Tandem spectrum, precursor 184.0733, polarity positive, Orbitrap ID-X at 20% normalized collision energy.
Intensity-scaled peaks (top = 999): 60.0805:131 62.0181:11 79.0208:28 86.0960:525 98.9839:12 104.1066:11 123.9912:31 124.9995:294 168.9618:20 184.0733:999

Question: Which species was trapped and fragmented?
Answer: [M]+
Question: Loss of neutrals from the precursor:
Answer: C3H9N (trimethylamine) to 124.9995, H3O4P (phosphoric acid) to 86.0960
Question: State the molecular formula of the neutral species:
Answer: C5H15NO4P+
Question: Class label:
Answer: Organonitrogen compounds
Question: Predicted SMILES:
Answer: C[N+](C)(C)CCOP(=O)(O)O
Question: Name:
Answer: phosphocholine
Question: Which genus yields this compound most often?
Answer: Homo
